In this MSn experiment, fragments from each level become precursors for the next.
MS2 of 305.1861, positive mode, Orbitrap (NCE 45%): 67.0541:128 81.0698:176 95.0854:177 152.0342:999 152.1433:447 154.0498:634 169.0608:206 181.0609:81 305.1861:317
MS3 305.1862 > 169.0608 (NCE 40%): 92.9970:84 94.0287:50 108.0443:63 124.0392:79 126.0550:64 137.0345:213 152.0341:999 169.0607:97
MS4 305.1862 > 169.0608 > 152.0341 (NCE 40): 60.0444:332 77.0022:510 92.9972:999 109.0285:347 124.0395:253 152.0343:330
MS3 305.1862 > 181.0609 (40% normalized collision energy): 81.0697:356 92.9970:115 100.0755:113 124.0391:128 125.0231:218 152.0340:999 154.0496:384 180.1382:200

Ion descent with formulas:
C17H25N2O3+ -(C10H16)-> C7H9N2O3+ -(H3N)-> C7H6NO3+
C17H25N2O3+ -(C9H16)-> C8H9N2O3+
Adduct	[M+H]+
Formula	C17H24N2O3
Smiles	COc1cc(=O)[nH]cc1C(=O)N1CCCC1C1CCCCC1
